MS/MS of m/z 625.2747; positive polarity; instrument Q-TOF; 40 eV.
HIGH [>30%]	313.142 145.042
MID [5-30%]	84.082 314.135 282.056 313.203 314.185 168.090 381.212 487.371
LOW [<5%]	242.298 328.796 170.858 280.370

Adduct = [2M+H]+
Neutral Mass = 312.1335
Formula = C15H16N6O2
Fragments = 313.142 C15H17N6O2+; 84.082 C5H10N+
Groups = amide; methoxy; benzene ring; pyrrolidine; pyrazole
Smiles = c1n[nH]c2cccc(C(=O)N3CC(OC)CC3c3ncn[nH]3)c12
